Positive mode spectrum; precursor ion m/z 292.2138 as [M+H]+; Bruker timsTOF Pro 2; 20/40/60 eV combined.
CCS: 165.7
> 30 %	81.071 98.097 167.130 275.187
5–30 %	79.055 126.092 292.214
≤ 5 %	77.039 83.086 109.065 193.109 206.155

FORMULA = C15H25N5O
SMILES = NC1CCCC(C(=O)N2CCCC(Cn3cncn3)C2)C1
